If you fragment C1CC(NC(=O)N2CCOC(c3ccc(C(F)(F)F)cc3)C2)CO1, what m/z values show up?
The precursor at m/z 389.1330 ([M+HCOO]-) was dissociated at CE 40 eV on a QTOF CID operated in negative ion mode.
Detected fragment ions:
mz: 187.037 intensity: 100 label: C9H6F3O-
mz: 230.079 intensity: 46
mz: 200.069 intensity: 40 label: C10H9F3N-
mz: 174.030 intensity: 30 label: C8H5F3O-
mz: 145.027 intensity: 14
mz: 180.063 intensity: 14 label: C10H8F2N-
mz: 155.032 intensity: 7
mz: 155.082 intensity: 3 label: C7H11N2O2-
mz: 159.042 intensity: 3
mz: 165.039 intensity: 2
